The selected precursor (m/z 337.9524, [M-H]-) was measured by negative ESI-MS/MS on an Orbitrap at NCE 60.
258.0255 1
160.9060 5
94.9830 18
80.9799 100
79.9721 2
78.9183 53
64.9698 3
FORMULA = C10H14BrNO3S2
FRAGMENTS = 160.9060 C4H2BrS-; 80.9799 C4HS-; 78.9183 Br-; 64.9698 HO2S-
SMILES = O=S(=O)(NCC1CCOCC1)c1ccc(Br)s1
